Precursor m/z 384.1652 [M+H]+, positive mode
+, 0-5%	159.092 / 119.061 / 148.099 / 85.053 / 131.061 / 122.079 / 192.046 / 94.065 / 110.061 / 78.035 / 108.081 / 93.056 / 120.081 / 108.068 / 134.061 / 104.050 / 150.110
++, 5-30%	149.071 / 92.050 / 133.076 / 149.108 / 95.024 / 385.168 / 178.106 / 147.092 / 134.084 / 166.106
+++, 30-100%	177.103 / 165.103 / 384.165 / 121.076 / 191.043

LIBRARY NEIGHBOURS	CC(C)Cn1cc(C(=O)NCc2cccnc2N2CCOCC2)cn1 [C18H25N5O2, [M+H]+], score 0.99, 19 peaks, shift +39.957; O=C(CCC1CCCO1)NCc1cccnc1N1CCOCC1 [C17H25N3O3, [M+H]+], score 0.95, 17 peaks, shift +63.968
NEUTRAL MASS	383.1569
CANDIDATE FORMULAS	C17H20F3N5O2 (+2.6 ppm), C14H24ClF6N3 (+4.3 ppm), C12H18F5N9 (-6.8 ppm), C11H25F4N5O3S (-9.1 ppm); 85 CHNOPSFCl formulas within 10 ppm
FORMULA	C17H20F3N5O2
PRECURSOR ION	C17H21F3N5O2+
SMILES	O=C(NCc1cccnc1N1CCOCC1)c1cnn(CCC(F)(F)F)c1
INSTRUMENT	Bruker timsTOF Pro 2
COLLISION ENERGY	20/40/60 eV combined
CCS	192.6
